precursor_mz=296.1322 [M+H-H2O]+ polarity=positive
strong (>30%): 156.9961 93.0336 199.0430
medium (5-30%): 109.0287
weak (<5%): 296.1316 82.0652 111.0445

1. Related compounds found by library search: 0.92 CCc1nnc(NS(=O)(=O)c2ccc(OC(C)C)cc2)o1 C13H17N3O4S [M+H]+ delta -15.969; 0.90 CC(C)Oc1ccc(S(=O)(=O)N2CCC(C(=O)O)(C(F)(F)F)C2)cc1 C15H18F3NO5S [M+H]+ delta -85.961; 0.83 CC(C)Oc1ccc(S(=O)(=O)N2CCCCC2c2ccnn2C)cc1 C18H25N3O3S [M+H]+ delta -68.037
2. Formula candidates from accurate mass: C12H24FNO5S (-1.4 ppm), C15H23NO4S (+2.3 ppm), C13H25F2NOS2 (+3.0 ppm); 32 CHNOPSFCl formulas within 10 ppm
3. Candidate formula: C15H23NO4S
4. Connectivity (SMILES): CC(C)Oc1ccc(S(=O)(=O)N(C)CC2(CO)CC2)cc1
5. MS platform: Bruker timsTOF Pro 2
6. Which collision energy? stepped 20/40/60 eV
7. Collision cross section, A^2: 174.5
